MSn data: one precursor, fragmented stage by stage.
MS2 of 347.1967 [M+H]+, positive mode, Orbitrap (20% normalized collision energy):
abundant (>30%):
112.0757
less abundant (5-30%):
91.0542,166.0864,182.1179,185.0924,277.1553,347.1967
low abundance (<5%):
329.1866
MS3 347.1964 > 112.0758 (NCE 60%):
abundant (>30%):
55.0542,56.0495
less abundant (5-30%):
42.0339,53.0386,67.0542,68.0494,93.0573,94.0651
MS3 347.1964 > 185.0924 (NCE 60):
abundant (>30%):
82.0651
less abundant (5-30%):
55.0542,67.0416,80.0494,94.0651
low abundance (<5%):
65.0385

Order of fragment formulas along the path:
C19H27N2O4+ -(C13H17NO3)-> C6H10NO+
C19H27N2O4+ -(C11H14O)-> C8H13N2O3+
formula	C19H26N2O4
smiles	CC(C)C(=O)N1CCC(C(=O)N(CC(=O)O)Cc2ccccc2)CC1
